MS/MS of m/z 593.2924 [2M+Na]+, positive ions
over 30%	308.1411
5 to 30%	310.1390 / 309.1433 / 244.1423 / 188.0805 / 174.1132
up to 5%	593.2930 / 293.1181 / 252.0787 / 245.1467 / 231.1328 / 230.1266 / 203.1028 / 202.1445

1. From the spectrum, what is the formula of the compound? C13H23N3O2S
2. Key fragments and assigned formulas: 244.1423 C12H19N3NaO+
3. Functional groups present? amide; pyrazole
4. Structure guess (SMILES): Cc1cc(C(=O)NC(C)CS(C)=O)nn1C(C)(C)C
5. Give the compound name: 1-tert-butyl-N-(1-methanesulfinylpropan-2-yl)-5-methyl-1H-pyrazole-3-carboxamide
6. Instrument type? Bruker timsTOF Pro 2
7. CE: stepped 20/40/60 eV
8. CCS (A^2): 256.1
